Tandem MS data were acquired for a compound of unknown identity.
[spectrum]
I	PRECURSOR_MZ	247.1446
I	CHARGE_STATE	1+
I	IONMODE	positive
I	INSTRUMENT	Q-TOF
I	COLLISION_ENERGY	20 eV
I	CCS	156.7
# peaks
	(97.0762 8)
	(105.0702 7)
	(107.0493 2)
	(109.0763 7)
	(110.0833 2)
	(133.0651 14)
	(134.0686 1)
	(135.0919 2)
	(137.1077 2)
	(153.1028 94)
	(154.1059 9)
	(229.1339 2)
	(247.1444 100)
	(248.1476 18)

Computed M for [M+H]+: 247.1446 - 1.0073 = 246.1373
8 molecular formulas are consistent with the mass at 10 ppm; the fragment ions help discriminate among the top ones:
C14H18N2O2 +2.0 ppm, 82%
C11H19FN2O3 -2.6 ppm, 67%
C7H15FN8O +8.3 ppm, 81%
Equal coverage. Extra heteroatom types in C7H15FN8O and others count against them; C14H18N2O2 stands (+2.0 ppm, RDBE 7).
Top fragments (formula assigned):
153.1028 C8H13N2O+, loss of C6H6O
133.0651 C9H9O+, loss of C5H10N2O
109.0763 C6H9N2+, loss of C8H10O2
105.0702 C8H9+, loss of C6H10N2O2
97.0762 C5H9N2+, loss of C9H10O2
Annotated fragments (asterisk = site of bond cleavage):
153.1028 *CC(O)Cn1nc(C)cc1C
133.0651 *CC(*)COc1ccccc1
109.0763 *Cn1nc(C)cc1C
97.0762 *n1nc(C)cc1C
Conclusion: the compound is Cc1cc(C)n(CC(O)COc2ccccc2)n1, formula C14H18N2O2.
